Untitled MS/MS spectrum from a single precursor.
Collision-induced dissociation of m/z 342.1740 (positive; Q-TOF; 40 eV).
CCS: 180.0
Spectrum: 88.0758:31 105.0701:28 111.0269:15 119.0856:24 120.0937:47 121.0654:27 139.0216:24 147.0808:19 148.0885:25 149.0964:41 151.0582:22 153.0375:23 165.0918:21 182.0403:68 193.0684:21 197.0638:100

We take [M+H]+, so the intact neutral weighs 342.1740 - 1.0073 = 341.1667 Da.
Within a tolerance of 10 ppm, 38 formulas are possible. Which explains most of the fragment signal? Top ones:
C17H27NO4S +1.9 ppm, 100%
C18H20FN5O +4.5 ppm, 77%
C14H23N5O5 -9.4 ppm, 69%
C13H23N7O2S +9.8 ppm, 100%
Fragments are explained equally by C17H27NO4S and C13H23N7O2S; identified formula C17H27NO4S (+1.9 ppm, RDBE 5).
Peak-by-peak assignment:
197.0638 C10H13O2S+, loss of C7H15NO2
193.0684 C11H13OS+, loss of C6H15NO3
182.0403 C9H10O2S+, loss of C8H18NO2
151.0582 C9H11S+, loss of C8H17NO4
149.0964 C10H13O+, loss of C7H15NO3S
148.0885 C10H12O+, loss of C7H16NO3S
120.0937 C9H12+, loss of C8H16NO4S
119.0856 C9H11+, loss of C8H17NO4S
88.0758 C4H10NO+, loss of C13H18O3S
These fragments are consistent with 4-[4-methyl-5-(propan-2-yl)-2-propoxybenzenesulfonyl]morpholine, C17H27NO4S (CCCOc1cc(C)c(C(C)C)cc1S(=O)(=O)N1CCOCC1).
